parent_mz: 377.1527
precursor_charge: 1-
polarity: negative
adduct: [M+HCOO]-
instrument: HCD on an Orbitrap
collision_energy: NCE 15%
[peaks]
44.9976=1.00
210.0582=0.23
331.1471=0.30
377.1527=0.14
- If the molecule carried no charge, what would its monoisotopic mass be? 332.1558
- Possible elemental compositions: C13H24F4N2OS (-0.2 ppm), C8H19F3N8O3 (+3.8 ppm), C18H24N2O2S (-4.1 ppm); 27 CHNOPSFCl formulas within 5 ppm
- What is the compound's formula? C18H24N2O2S
- Structure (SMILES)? Cc1ccc(NC(=O)NCCC(CCO)c2cccs2)cc1C
